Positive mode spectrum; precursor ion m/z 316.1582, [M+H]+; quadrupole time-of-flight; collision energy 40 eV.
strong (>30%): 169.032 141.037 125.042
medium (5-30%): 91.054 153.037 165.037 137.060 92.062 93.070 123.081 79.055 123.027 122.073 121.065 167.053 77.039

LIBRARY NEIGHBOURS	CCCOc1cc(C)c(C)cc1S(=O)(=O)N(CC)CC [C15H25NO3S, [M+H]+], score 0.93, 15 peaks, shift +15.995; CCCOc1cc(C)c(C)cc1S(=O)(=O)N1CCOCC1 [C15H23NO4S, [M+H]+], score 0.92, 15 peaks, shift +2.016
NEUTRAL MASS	315.1504
CANDIDATE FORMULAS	C15H25NO4S (+1.6 ppm), C13H27F2NOS2 (+2.3 ppm), C15H26ClN3S (-8.5 ppm); 32 CHNOPSFCl formulas within 10 ppm
FORMULA	C15H25NO4S
GROUPS	alcohol; sulfonamide; benzene ring
SMILES	c1c(C)c(C)cc(S(=O)(=O)NC(CC)CO)c1OCCC
